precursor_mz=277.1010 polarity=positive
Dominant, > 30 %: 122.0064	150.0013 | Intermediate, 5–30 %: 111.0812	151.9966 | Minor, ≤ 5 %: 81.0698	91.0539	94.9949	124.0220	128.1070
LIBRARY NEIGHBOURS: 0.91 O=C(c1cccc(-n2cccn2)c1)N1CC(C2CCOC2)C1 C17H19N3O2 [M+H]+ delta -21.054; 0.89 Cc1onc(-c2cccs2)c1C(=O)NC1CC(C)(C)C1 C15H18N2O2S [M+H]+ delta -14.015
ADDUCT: [M+H]+
FORMULA: C14H16N2O2S
FRAGMENTS: 150.0013 C7H4NOS+; 128.1070 C7H14NO+; 122.0064 C6H4NS+; 111.0812 C7H11O+
SMILES: O=C(NC1CC12CCOCC2)c1cc2sccc2[nH]1
INSTRUMENT: Bruker timsTOF Pro 2
COLLISION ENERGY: 40 eV
CCS: 163.4
